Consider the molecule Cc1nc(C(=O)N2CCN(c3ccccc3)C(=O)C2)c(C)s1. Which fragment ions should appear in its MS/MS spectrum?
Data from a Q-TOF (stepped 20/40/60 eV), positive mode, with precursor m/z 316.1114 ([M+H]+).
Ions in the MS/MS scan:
{(70.996 10) (98.990 21) (112.022 3) (132.081 2) (139.033 12) (140.017 100) (158.028 2) (183.059 25) (215.064 2) (272.122 11) (288.117 2) (316.112 63)}
Ion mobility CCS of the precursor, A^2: 171.8
